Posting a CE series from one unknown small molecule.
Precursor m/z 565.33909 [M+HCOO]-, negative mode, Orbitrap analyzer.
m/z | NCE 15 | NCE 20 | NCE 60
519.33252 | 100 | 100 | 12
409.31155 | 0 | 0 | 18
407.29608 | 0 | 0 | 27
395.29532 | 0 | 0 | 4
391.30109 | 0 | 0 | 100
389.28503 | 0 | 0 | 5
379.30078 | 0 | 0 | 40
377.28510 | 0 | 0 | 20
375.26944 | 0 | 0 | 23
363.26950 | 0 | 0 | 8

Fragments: 519.33252 C30H47O7-; 409.31155 C28H41O2-; 407.29608 C28H39O2-; 379.30078 C27H39O-; 377.28510 C27H37O-
Formula: C30H48O7
Np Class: Terpenoids; Triterpenoids; Oleanane triterpenoids
Name: Platicodigenin
Smiles: CC1(C)CCC2(C(=O)O)C(O)CC3(C)C(=CCC4C5(C)CC(O)C(O)C(CO)(CO)C5CCC43C)C2C1
